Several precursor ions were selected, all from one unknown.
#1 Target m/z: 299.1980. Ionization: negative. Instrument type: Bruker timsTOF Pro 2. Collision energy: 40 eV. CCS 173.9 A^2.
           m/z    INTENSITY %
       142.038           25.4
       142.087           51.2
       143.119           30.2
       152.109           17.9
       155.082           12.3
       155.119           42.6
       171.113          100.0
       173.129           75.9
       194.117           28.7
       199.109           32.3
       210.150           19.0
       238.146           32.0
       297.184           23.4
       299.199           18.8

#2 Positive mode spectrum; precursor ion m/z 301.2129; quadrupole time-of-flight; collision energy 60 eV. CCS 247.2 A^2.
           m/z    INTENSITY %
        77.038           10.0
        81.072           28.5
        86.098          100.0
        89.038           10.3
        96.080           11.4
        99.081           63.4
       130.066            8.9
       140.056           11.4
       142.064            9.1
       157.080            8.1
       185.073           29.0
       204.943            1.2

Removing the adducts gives 300.2053 from 299.1980 as [M-H]-; 300.2056 from 301.2129 as [M+H]+.
- Which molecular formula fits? C15H28N2O4
- What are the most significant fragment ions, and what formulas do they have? from the [M-H]- precursor, 199.109 C9H15N2O3-, 173.129 C8H17N2O2-, 171.113 C8H15N2O2-, 155.119 C8H15N2O-, 142.087 C7H12NO2-
- Please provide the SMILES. CC(C)CC(NC(=O)C1OC(C)CC1C)C(=O)NCCO
